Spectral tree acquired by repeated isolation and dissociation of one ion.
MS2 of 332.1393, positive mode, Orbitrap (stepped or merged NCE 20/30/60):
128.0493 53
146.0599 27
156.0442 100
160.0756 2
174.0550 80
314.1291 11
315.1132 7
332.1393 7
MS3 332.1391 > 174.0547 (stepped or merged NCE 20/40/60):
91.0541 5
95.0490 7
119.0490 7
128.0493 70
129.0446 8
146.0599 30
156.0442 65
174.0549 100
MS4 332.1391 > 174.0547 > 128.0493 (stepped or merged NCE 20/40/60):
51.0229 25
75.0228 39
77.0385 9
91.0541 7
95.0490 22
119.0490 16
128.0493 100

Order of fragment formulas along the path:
C20H18N3O2+ -(C10H10N2)-> C10H8NO2+ -(CH2O2)-> C9H6N+
adduct	[M+H]+
formula	C20H17N3O2
smiles	NC(=O)c1cccc2c1CCCN2C(=O)c1cccc2cccnc12
